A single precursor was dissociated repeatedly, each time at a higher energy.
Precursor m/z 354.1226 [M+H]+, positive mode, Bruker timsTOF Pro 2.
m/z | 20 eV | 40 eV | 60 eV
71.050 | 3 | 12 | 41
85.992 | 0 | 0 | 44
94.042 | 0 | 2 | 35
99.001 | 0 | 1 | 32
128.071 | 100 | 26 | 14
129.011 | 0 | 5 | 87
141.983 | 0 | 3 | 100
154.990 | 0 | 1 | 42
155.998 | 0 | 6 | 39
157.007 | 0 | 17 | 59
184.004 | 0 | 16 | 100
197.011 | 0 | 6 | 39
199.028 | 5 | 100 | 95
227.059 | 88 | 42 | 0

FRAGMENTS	227.059 C10H12ClN2O2+, 199.028 C8H8ClN2O2+, 157.007 C7H6ClO2+, 154.990 C7H4ClO2+, 129.011 C6H6ClO+, 71.050 C4H7O+
FORMULA	C16H20ClN3O4
SMILES	CCOc1c(Cl)cc(-c2noc(C3OCCC3CN)n2)cc1OC
